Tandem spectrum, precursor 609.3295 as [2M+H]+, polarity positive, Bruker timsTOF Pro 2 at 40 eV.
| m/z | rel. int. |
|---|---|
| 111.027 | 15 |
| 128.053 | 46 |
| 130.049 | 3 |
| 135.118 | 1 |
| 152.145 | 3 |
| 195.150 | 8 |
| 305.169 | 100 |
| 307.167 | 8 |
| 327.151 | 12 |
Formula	C17H24N2OS
Precursor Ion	C34H49N4O2S2+
Smiles	O=C(NCCc1cccs1)NC1CC2CC1C1CCCC21
